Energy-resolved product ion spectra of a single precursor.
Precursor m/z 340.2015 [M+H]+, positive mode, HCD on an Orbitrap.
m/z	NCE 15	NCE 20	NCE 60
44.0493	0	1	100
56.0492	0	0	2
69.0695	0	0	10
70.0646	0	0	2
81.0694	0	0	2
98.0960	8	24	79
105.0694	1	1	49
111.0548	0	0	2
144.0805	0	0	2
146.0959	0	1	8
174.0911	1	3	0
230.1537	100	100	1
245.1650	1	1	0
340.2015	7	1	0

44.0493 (C2H6N+) becomes the base peak at high energy, while 230.1537 (C15H20NO+) holds that role at low energy.
FRAGMENTS: 230.1537 C15H20NO+; 105.0694 C8H9+; 98.0960 C6H12N+; 69.0695 C5H9+; 44.0493 C2H6N+
FORMULA: C20H25N3O2
SMILES: Cc1ccc(CC(=O)N2CCCC(COc3ncc(C)cn3)C2)cc1
